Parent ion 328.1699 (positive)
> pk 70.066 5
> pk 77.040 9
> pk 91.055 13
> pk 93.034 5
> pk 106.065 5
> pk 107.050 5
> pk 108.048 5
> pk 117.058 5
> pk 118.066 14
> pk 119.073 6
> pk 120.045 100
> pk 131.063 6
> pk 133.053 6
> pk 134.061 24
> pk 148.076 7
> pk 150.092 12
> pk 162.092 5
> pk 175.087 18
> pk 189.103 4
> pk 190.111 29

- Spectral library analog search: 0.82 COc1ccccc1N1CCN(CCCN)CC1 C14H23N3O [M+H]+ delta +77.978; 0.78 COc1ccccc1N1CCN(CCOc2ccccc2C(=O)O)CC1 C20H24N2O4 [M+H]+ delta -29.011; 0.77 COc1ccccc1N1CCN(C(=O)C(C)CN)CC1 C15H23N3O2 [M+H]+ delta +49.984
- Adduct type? [M+H]+
- MolecularFormula: C15H25N3O3S
- What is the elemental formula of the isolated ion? C15H26N3O3S+
- Output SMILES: CCS(=O)(=O)NCCN1CCN(c2ccccc2OC)CC1
- Structure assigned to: N-{2-[4-(2-methoxyphenyl)piperazin-1-yl]ethyl}ethane-1-sulfonamide
- Which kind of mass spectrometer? Bruker timsTOF Pro 2
- Which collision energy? 60 eV
- CCS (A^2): 173.6
